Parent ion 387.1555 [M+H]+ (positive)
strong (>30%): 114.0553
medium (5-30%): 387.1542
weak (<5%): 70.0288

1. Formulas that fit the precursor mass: C19H28FO3PS (+0.4 ppm), C11H24FN6O6P (+0.8 ppm), C20H22N2O6 (+1.1 ppm), C15H31ClN2O3S2 (+4.6 ppm), C12H27ClN6O4S (-5.4 ppm); 116 CHNOPSFCl formulas within 10 ppm
2. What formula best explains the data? C20H22N2O6
3. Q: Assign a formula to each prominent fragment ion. 114.0553 C5H8NO2+; 70.0288 C3H4NO+
4. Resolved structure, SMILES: O=C(Oc1cccc2c(OC(=O)N3CCOCC3)cccc12)N1CCOCC1
5. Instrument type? Bruker timsTOF Pro 2
6. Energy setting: 20 eV
7. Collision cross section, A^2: 199.2
